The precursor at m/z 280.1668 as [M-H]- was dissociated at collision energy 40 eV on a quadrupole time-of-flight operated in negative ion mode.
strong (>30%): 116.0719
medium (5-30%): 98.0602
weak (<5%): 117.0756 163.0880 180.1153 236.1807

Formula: C14H23N3O3. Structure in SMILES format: Cc1nn(C)c(C)c1C(C)C(=O)NCC(C)CC(=O)O. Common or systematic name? 3-methyl-4-[2-(1,3,5-trimethyl-1H-pyrazol-4-yl)propanamido]butanoic acid.
